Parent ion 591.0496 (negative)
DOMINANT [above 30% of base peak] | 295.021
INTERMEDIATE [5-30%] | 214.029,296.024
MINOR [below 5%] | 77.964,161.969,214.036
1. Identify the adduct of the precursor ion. [2M-H]-
2. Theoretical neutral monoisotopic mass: 296.0289
3. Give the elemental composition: C12H12N2O3S2
4. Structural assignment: NS(=O)(=O)c1ccc(CNC(=O)c2ccccc2)s1
5. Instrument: Bruker timsTOF Pro 2
6. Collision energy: 40 eV
7. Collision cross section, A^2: 224.0
